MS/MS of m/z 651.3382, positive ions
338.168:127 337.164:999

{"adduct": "[2M+Na]+", "neutral_mass": "314.1743", "formula": "C17H22N4O2", "instrument": "Bruker timsTOF Pro 2", "collision_energy": "20 eV", "ccs": "273.6"}
